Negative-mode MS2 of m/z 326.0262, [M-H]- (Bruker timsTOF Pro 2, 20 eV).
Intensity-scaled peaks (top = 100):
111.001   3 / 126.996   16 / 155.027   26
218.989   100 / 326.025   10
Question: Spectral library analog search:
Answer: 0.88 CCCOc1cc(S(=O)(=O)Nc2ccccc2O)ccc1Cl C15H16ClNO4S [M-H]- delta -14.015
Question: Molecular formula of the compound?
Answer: C14H14ClNO4S
Question: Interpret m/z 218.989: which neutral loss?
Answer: C6H5NO
Question: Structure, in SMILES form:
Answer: CCOc1ccc(Cl)cc1S(=O)(=O)Nc1ccccc1O
